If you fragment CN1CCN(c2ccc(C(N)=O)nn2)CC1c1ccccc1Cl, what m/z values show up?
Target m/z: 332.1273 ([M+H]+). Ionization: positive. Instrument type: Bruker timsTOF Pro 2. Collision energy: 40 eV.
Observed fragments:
117.0576|47
118.0661|41
122.0721|234
125.0160|79
137.0160|50
144.0821|41
163.0620|46
165.0780|999
194.0711|48
196.0877|46
239.0931|55
258.0800|55
275.0698|252
301.0850|442
CCS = 177.3
